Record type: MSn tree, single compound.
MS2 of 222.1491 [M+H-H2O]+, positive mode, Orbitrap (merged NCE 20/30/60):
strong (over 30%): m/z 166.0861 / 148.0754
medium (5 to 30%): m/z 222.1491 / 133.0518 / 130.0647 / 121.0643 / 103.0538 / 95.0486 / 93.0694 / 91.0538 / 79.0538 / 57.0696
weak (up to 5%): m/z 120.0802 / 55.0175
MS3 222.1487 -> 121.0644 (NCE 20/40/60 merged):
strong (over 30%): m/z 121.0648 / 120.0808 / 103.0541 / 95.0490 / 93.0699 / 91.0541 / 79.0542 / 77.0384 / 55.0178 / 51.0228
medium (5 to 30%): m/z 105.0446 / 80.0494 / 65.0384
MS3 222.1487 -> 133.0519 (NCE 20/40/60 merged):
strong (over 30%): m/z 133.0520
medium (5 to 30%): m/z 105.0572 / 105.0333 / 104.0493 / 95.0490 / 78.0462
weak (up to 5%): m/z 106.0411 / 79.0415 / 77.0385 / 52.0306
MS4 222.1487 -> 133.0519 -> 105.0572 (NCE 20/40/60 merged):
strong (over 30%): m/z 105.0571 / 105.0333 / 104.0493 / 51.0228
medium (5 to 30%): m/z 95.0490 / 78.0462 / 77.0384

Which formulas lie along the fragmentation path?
C13H20NO2+ -(C5H11NO)-> C8H9O+
C13H20NO2+ -(C5H13O)-> C8H7NO+ -(CO)-> C7H7N+
Question: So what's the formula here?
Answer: C13H21NO3
Question: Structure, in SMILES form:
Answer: CC(C)(C)NCC(O)c1ccc(O)c(CO)c1
Question: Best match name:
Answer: Salbutamol
